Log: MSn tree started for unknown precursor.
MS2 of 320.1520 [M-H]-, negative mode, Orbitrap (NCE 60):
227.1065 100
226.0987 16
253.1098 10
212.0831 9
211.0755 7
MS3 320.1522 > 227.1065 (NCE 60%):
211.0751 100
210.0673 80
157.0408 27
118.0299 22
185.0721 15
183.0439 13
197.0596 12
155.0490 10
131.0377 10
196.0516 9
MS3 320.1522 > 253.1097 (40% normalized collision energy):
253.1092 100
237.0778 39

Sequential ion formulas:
C18H18N5O- -(C5H5N2)-> C13H13N3O-
FORMULA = C18H19N5O
SMILES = Cc1ccc(Oc2ccc(Nc3cc(C(C)C)ncn3)cc2)nn1
